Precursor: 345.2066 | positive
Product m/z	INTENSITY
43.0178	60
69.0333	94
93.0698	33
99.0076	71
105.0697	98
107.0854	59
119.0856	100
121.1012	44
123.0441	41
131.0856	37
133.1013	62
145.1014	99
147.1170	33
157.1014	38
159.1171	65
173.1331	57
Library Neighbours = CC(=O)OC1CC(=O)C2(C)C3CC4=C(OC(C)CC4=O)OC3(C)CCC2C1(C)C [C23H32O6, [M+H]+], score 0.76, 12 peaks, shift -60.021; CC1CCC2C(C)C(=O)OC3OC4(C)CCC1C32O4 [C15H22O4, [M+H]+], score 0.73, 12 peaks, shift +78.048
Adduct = [M+H]+
Candidate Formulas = C14H28N6O2S (-0.4 ppm), C21H28O4 (+1.6 ppm), C11H29FN6O3S (-3.7 ppm), C19H33FS2 (-4.2 ppm); 17 CHNOPSFCl formulas within 5 ppm
Formula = C21H28O4
Fragments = 145.1014 C11H13+, 119.0856 C9H11+, 105.0697 C8H9+
Rdbe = 8
Groups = ketone
Smiles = CC1CC(=O)C2=C(O1)OC1(C)CCC3C(C)(C)C=CC(=O)C3(C)C1C2
Instrument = Orbitrap ID-X
Collision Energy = NCE 60%
